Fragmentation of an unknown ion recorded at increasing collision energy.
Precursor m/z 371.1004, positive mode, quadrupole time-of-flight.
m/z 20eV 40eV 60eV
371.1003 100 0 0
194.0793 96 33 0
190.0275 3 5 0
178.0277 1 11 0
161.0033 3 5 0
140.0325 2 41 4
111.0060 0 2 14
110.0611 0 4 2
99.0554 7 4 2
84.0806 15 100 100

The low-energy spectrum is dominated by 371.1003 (C12H18F3N4O4S+), the high-energy spectrum by 84.0806 (C5H10N+).
ADDUCT: [M+H]+
FRAGMENTS: 194.0793 C8H11F3NO+; 178.0277 C4H8N3O3S+; 140.0325 C4H5F3NO+; 111.0060 C3H2F3O+; 84.0806 C5H10N+
FORMULA: C12H17F3N4O4S
SMILES: Cc1onc(N)c1S(=O)(=O)NC1CCN(C(=O)CC(F)(F)F)CC1
